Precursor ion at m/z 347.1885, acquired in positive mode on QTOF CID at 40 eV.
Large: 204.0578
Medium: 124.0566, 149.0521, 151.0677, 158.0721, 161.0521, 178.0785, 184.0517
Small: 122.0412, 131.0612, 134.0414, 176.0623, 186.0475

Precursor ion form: [M+H]+. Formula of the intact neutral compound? C18H23FN4O2. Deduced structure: CC1(C)CC(NC(=O)Nc2cnn(-c3ccccc3F)c2)C(C)(C)O1.
